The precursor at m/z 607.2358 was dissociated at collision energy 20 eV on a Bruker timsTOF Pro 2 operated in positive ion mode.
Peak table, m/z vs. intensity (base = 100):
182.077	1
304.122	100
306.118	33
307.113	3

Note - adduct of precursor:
[2M+H]+
Monoisotopic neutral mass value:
303.1138
Best-fit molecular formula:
C16H18ClN3O
Product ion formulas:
304.122 C16H19ClN3O+
